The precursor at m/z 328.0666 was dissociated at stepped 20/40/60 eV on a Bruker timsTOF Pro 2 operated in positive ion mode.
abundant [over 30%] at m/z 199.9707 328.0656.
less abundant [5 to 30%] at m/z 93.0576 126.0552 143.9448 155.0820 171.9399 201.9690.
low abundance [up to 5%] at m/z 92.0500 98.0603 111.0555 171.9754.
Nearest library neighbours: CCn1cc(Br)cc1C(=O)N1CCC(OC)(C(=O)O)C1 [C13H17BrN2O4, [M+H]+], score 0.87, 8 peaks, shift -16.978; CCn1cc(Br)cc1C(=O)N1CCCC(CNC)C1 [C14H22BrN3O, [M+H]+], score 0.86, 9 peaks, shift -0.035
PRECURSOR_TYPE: [M+H]+
What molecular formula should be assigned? C13H18BrN3O2
Major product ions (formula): 199.9707 C7H7BrNO+; 171.9399 C5H3BrNO+; 155.0820 C7H11N2O2+; 143.9448 C4H3BrN+; 93.0576 C6H7N+
To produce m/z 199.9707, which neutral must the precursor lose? C6H12N2O
Structure, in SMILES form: CCn1cc(Br)cc1C(=O)N1CCOC2CNCC21
Chemical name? 2-[(4aR,7aS)-octahydropyrrolo[3,4-b][1,4]oxazine-4-carbonyl]-4-bromo-1-ethyl-1H-pyrrole
